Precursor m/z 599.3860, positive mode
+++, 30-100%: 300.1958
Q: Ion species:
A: [2M+H]+
Q: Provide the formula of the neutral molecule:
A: C19H25NO2
Q: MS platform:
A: Bruker timsTOF Pro 2
Q: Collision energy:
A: 20 eV
Q: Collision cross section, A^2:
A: 256.8
